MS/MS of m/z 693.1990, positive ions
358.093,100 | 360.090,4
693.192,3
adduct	[2M+Na]+
formula	C16H18ClN3O3
instrument	Bruker timsTOF Pro 2
collision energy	20 eV
ccs	237.4
